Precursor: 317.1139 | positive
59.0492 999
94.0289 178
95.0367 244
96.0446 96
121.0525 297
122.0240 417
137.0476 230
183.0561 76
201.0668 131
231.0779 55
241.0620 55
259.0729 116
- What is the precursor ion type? [M+H]+
- What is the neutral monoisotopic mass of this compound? 316.1059
- Which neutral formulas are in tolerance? C10H22Cl2N4O3 (-0.9 ppm), C9H13F5N6O (-1.5 ppm), C17H12N6O (-2.0 ppm), C16H16N2O5 (+2.2 ppm), C19H15F3O (-2.8 ppm); 28 CHNOPSFCl formulas within 5 ppm
- Formula: C16H16N2O5
- Deduce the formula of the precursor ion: C16H17N2O5+
- Predicted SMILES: COCCOc1cc(C(=O)Nc2ccc3c(c2)OCO3)ccn1
- Instrument: Orbitrap ID-X
- Collision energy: NCE 60%
